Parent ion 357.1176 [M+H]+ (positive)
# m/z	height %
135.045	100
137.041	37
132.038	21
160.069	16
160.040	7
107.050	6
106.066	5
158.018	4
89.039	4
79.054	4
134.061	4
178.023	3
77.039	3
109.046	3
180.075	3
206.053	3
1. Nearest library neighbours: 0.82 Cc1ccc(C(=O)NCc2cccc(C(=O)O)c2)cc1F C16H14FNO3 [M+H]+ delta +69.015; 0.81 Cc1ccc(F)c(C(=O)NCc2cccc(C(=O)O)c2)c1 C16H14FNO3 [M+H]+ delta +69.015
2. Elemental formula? C15H15F3N4O3
3. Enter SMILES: CCn1ncc(NC(=O)NCc2cccc(C(=O)O)c2)c1C(F)(F)F
4. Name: 3-[({[1-ethyl-5-(trifluoromethyl)-1H-pyrazol-4-yl]carbamoyl}amino)methyl]benzoic acid
5. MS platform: Bruker timsTOF Pro 2
6. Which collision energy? 40 eV
7. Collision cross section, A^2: 178.3
